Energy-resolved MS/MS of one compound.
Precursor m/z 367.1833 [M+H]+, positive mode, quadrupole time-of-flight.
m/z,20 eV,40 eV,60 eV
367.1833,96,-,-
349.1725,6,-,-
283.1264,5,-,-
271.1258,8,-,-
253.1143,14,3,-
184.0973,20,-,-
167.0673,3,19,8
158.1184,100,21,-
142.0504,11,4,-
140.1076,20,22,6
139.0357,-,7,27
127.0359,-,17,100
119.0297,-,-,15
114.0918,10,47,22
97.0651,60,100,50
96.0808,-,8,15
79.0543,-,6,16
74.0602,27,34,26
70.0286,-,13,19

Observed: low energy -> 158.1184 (C8H16NO2+) base peak; high energy -> 127.0359 (C7H5F2+) base peak.
Major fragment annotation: 253.1143 C13H15F2N2O+; 184.0973 C9H14NO3+; 167.0673 C10H9F2+; 158.1184 C8H16NO2+; 140.1076 C8H14NO+; 139.0357 C8H5F2+; 127.0359 C7H5F2+; 119.0297 C8H4F+
Assigned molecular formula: C19H24F2N2O3
Molecular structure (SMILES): CC1OCCC12CN(C(=O)NCC1(c3ccc(F)cc3F)CC1)CCO2
